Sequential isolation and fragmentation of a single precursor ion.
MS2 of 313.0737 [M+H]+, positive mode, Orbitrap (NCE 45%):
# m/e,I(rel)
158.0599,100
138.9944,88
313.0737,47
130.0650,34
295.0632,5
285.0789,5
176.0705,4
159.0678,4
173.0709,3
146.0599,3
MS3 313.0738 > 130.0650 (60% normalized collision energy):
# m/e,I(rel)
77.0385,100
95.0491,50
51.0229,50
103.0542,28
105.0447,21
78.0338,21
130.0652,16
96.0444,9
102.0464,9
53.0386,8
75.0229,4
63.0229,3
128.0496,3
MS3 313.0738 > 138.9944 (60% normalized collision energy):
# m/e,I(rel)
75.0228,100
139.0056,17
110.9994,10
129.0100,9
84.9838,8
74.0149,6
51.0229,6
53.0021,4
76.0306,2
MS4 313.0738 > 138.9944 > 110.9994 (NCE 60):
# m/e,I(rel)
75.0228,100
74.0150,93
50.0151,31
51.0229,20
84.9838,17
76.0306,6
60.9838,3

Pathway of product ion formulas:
C17H14ClN2O2+ -(C8H6ClNO2)-> C9H8N+
C17H14ClN2O2+ -(C10H10N2O)-> C7H4ClO+ -(CO)-> C6H4Cl+
Neutral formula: C17H13ClN2O2
Structural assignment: O=C(NCc1ccc(-c2ccco2)nc1)c1ccccc1Cl
